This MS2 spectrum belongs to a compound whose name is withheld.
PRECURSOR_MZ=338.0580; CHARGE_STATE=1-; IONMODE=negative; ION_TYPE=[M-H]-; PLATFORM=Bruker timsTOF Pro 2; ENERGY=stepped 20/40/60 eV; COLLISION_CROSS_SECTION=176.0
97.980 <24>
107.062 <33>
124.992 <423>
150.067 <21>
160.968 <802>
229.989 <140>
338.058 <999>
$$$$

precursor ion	C14H14Cl2N5O-
fragments	229.989 C8H6Cl2N3O-; 160.968 C5H3Cl2N2-; 124.992 C5H2ClN2-; 107.062 C6H7N2-
formula	C14H15Cl2N5O
smiles	CCc1ncncc1C(=O)NCCNc1ncc(Cl)cc1Cl
